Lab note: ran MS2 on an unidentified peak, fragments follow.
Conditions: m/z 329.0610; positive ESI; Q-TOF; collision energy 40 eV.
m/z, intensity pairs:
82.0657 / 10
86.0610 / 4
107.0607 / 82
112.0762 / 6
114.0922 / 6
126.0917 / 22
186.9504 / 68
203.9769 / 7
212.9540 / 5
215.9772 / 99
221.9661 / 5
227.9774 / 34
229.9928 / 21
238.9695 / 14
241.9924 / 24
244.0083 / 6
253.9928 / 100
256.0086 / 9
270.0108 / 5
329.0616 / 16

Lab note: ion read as [M+H]+, so M = 329.0610 - 1.0073 = 328.0537 Da.
The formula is C12H17BrN4O2 (+0.7 ppm, RDBE 6).
Working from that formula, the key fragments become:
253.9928 C9H9BrN3O+, loss of C3H9NO
227.9774 C7H7BrN3O+, loss of C5H11NO
215.9772 C6H7BrN3O+, loss of C6H11NO
186.9504 C5H4BrN2O+, loss of C7H14N2O
107.0607 C6H7N2+, loss of C6H11BrN2O2
Taken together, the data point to 2-[(4aS,7aR)-4-methyl-octahydropyrrolo[3,4-b][1,4]oxazin-6-yl]-5-bromo-4-methoxypyrimidine (C12H17BrN4O2; COc1nc(N2CC3OCCN(C)C3C2)ncc1Br).
